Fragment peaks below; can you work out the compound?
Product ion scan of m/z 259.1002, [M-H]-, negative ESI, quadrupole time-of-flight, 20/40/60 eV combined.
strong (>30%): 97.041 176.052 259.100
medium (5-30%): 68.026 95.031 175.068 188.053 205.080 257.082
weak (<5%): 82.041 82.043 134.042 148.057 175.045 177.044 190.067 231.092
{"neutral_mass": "260.1073", "precursor_ion": "C13H12FN4O-", "fragments": "190.067 C11H9FNO-, 176.052 C10H7FNO-, 148.057 C9H7FN-, 95.031 C6H4F-, 68.026 C2H2N3-", "formula": "C13H13FN4O", "rdbe": "9", "groups": "amide, benzene ring, aryl fluoride", "name": "N-[1-(3-fluorophenyl)cyclopropyl]-2-(1H-1,2,3-triazol-1-yl)acetamide", "smiles": "O=C(Cn1ccnn1)NC1(c2cccc(F)c2)CC1"}
